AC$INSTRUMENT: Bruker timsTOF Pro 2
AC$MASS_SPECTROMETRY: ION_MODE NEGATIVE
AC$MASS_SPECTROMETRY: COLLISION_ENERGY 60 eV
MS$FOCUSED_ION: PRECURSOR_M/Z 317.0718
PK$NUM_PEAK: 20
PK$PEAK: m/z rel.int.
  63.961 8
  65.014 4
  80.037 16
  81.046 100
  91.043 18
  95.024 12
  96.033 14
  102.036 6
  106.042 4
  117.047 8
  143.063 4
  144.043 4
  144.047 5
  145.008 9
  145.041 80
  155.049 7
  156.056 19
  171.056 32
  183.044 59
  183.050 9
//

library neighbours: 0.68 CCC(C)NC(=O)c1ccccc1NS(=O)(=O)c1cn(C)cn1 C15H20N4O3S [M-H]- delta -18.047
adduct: [M-H]-
neutral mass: 318.0787
formula: C14H14N4O3S
fragments: 171.056 C10H7N2O-, 145.041 C8H5N2O-, 145.008 C4H5N2O2S-, 91.043 C6H5N-, 81.046 C4H5N2-
groups: amide; aniline nitrogen; sulfonamide; benzene ring; imidazole; alkyne
smiles: c1ccc(NS(=O)(=O)c2cn(C)cn2)c(C(=O)NCC#C)c1
